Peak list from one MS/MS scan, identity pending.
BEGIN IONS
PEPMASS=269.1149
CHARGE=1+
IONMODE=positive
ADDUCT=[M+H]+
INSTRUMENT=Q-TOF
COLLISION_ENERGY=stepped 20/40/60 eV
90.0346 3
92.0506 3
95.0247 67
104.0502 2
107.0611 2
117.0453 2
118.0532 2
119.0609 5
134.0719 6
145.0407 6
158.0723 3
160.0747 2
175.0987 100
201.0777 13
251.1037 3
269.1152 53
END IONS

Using [M+H]+, the arithmetic 269.1149 - 1.0073 gives 268.1076 Da for M.
Only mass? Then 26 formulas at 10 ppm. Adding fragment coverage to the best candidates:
C13H12N6O +1.4 ppm, 100%
C10H13FN6O2 -2.9 ppm, 93%
C11H17N4O2P -4.8 ppm, 93%
C12H16N2O5 +6.3 ppm, 95%
The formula C13H12N6O best accounts for the observed fragments, at +1.4 ppm and RDBE 11.
Main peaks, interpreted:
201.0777 C10H9N4O+, loss of C3H4N2
175.0987 C9H11N4+, loss of C4H2N2O
95.0247 C4H3N2O+, loss of C9H10N4
Assign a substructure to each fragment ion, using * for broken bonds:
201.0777 *C(=O)Nc1ccc(-c2ncn(C)n2)cc1
175.0987 *Nc1ccc(-c2ncn(C)n2)cc1
95.0247 *C(=O)c1cc[nH]n1
Hence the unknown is Cn1cnc(-c2ccc(NC(=O)c3cc[nH]n3)cc2)n1, corresponding to C13H12N6O.
